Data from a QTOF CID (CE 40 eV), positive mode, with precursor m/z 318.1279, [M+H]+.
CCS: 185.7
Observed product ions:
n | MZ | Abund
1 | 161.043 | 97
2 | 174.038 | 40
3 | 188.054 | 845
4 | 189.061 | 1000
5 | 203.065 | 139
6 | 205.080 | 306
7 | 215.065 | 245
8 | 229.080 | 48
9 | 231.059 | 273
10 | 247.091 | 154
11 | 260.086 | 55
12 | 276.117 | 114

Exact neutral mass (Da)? 317.1198. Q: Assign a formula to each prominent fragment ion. 205.080 C11H13N2S+; 189.061 C11H11NS+; 188.054 C11H10NS+. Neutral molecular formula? C16H19N3O2S. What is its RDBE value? 9. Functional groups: amide; benzene ring; thiazole. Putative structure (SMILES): c1(-c2ccc(CNC(=O)CN(C)C(C)=O)cc2)scnc1C.
